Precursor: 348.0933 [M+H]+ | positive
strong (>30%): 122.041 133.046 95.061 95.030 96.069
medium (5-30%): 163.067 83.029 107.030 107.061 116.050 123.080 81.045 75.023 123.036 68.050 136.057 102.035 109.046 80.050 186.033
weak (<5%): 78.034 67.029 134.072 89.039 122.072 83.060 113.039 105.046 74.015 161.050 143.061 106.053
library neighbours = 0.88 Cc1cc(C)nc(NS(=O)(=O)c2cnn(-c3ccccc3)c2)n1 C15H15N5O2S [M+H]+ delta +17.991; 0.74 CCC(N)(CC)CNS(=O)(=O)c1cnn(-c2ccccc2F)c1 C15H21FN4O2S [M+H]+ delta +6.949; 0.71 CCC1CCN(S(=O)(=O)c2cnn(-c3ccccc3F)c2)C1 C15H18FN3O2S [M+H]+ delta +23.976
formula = C15H14FN5O2S
fragments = 186.033 C6H8N3O2S+, 163.067 C9H8FN2+, 122.072 C6H8N3+, 109.046 C7H6F+, 95.030 C6H4F+, 78.034 C5H4N+, 75.023 C6H3+, 67.029 C3H3N2+
smiles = Cc1cc(C)nc(NS(=O)(=O)c2cnn(-c3ccccc3F)c2)n1
instrument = Bruker timsTOF Pro 2
collision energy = 60 eV
ccs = 180.6
